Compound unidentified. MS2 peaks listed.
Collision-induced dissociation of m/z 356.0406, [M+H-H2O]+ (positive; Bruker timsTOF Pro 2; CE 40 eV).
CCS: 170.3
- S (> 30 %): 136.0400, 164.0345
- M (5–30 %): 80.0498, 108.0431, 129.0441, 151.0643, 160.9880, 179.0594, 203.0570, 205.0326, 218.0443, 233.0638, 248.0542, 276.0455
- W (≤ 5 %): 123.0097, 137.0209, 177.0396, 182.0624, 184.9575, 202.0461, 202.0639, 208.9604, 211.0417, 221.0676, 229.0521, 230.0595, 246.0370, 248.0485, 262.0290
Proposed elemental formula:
C15H13F2NO6S
Putative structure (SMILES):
COc1cc(C(=O)O)cc(NS(=O)(=O)c2c(F)cccc2F)c1OC
Name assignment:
3-(2,6-difluorobenzenesulfonamido)-4,5-dimethoxybenzoic acid
